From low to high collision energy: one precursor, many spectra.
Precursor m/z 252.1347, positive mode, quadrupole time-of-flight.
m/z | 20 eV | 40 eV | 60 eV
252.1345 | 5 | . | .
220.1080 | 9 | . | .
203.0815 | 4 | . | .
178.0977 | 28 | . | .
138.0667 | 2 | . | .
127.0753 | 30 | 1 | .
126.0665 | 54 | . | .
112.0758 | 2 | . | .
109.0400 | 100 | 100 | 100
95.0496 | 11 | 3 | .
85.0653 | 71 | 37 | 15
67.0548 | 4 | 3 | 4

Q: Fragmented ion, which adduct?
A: [M+H]+
Q: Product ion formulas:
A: 178.0977 C9H12N3O+; 127.0753 C7H11O2+; 126.0665 C5H8N3O+; 109.0400 C5H5N2O+; 95.0496 C6H7O+; 85.0653 C5H9O+
Q: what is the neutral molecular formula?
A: C12H17N3O3
Q: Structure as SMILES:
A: COC(=O)CC(NC(=O)c1cc(C)n[nH]1)C1CC1
